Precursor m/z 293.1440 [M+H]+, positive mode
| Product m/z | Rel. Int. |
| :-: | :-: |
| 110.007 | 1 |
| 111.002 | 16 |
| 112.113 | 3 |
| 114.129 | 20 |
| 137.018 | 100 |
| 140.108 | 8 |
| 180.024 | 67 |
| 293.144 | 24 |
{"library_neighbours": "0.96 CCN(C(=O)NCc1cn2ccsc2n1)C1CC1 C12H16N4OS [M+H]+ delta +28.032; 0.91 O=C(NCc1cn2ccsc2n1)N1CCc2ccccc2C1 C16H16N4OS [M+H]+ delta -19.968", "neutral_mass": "292.1358", "formula": "C14H20N4OS", "fragments": "180.024 C7H6N3OS+; 140.108 C8H14NO+; 137.018 C6H5N2S+; 114.129 C7H16N+", "groups": "urea; imidazole; thiazole; long alkyl chain", "smiles": "O=C(NCc1cn2ccsc2n1)N1CCCCCCC1", "name": "N-({imidazo[2,1-b][1,3]thiazol-6-yl}methyl)azocane-1-carboxamide", "instrument": "Bruker timsTOF Pro 2", "collision_energy": "20/40/60 eV combined", "ccs": "169.9"}
